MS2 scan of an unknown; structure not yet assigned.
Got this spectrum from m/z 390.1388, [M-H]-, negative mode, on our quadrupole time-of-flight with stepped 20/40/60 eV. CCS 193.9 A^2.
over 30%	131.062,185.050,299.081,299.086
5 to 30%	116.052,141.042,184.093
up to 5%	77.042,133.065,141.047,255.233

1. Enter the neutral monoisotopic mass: 391.1467
2. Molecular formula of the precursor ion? C21H20N5OS-
3. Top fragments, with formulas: 185.050 C6H9N4OS-, 141.047 C9H5N2-, 116.052 C8H6N-
4. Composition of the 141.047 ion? C9H5N2-
5. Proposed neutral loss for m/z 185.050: C15H11N
6. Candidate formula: C21H21N5OS
7. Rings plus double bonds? 14
8. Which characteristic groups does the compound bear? aniline nitrogen; nitrile; thioether; benzene ring; morpholine
9. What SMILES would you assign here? N#Cc1ccc(CSc2nnc(N3CCOCC3)n2Cc2ccccc2)cc1
